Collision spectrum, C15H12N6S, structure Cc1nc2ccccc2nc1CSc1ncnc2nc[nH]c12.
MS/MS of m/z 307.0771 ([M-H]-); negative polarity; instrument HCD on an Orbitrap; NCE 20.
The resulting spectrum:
150.000/13.0 (C5H2N4S-)
151.008/21.0 (C5H3N4S-)
273.089/3.8
307.076/100.0 (C15H11N6S-)
